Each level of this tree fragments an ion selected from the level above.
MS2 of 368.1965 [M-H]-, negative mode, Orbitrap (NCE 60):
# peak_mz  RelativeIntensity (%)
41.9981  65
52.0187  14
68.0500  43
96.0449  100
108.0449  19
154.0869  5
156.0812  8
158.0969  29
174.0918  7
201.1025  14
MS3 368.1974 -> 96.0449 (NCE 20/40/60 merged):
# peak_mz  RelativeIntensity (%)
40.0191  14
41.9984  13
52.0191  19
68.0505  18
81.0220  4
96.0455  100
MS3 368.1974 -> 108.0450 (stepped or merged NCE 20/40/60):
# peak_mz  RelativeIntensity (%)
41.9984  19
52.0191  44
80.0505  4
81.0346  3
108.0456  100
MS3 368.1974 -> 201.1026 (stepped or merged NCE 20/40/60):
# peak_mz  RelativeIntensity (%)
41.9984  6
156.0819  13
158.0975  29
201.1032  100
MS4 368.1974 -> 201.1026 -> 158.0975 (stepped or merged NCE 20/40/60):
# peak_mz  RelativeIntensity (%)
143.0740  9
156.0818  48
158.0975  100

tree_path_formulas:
C21H26N3O3- -(C16H20N2O2)-> C5H6NO-
C21H26N3O3- -(C15H20N2O2)-> C6H6NO-
C21H26N3O3- -(C9H13NO2)-> C12H13N2O- -(CHNO)-> C11H12N-
Neutral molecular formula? C21H27N3O3
Proposed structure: CCc1cccc2c(CC(=O)N3CCC4(CC3)NC(=O)C(CC)O4)c[nH]c12
